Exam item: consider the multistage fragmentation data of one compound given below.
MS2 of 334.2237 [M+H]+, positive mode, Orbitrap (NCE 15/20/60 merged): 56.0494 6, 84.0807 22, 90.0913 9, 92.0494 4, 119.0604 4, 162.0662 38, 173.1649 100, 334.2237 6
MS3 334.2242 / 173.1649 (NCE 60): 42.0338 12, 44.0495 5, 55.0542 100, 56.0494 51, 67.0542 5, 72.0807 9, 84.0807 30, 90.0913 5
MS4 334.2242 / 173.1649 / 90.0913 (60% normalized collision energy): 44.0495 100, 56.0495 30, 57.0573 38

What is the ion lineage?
C17H28N5O2+, minus C8H7N3O gives C9H21N2O+, minus C5H9N gives C4H12NO+
{"formula": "C17H27N5O2", "smiles": "C1(c2ccc(NC(=O)N3CCC(N(C)CCCO)CC3)nn2)CC1"}
